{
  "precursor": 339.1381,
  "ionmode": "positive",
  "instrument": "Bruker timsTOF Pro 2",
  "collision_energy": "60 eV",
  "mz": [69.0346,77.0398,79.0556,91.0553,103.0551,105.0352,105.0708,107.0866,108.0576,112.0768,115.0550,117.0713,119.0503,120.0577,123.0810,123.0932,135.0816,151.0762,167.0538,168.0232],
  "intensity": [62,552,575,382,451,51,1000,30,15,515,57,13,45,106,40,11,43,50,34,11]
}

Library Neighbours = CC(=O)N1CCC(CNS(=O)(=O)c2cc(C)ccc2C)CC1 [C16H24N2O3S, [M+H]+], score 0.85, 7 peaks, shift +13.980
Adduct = [M+H]+
Neutral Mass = 338.1300
Formula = C16H22N2O4S
Fragments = 112.0768 C6H10NO+, 105.0708 C8H9+, 103.0551 C8H7+, 91.0553 C7H7+, 77.0398 C6H5+
Diagnostic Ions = 77.0398 = phenyl
Smiles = COc1c(C)cc(S(=O)(=O)N2CCN(C(=O)C3CC3)C2)cc1C
